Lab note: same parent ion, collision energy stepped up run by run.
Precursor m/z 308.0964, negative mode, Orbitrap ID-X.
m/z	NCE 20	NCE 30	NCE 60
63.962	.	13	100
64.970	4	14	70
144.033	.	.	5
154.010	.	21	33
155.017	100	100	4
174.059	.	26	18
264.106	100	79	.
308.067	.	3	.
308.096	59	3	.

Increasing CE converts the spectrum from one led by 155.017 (C7H7O2S-) to one led by 63.962 (O2S-).
{"adduct": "[M-H]-", "fragments": "264.106 C14H18NO2S-, 174.059 C7H12NO2S-, 155.017 C7H7O2S-, 154.010 C7H6O2S-, 64.970 HO2S-, 63.962 O2S-", "formula": "C15H19NO4S", "smiles": "CC1=CC(C)CN(S(=O)(=O)c2ccc(C(=O)O)c(C)c2)C1"}
